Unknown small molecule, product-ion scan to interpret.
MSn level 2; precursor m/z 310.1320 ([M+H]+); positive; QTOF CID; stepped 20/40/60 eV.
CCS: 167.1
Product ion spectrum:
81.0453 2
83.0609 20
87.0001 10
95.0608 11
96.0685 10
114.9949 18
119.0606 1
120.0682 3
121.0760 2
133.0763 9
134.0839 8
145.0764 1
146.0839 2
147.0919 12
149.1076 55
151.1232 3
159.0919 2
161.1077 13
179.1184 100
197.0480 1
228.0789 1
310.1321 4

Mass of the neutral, [M+H]+ basis: 310.1320 - 1.0073 = 309.1247 Da
Within 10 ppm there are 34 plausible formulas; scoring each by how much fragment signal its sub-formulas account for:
C15H20ClN3O2 +1.0 ppm, 100%
C14H20N3O3P +1.6 ppm, 100%
C11H16ClN9 +9.7 ppm, 100%
Explained-intensity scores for C15H20ClN3O2 and C11H16ClN9 are indistinguishable; the molecular formula is C15H20ClN3O2 (+1.0 ppm, RDBE 7).
What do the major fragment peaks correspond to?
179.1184 C10H15N2O+, loss of C5H6ClNO
161.1077 C10H13N2+, loss of C5H8ClNO2
149.1076 C9H13N2+, loss of C6H8ClNO2
147.0919 C9H11N2+, loss of C6H10ClNO2
114.9949 C5H4ClO+, loss of C10H17N3O
96.0685 C5H8N2+, loss of C10H13ClNO2
95.0608 C5H7N2+, loss of C10H14ClNO2
87.0001 C4H4Cl+, loss of C11H17N3O2
83.0609 C4H7N2+, loss of C11H14ClNO2
Fragment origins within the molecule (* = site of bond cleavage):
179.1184 *C(c1nccn1C)C1CCOCC1
114.9949 *Cc1ccc(Cl)o1
96.0685 *C(*)c1nccn1C
95.0608 *C(*)c1nccn1C
ID: Cn1ccnc1C(NCc1ccc(Cl)o1)C1CCOCC1  FORMULA: C15H20ClN3O2
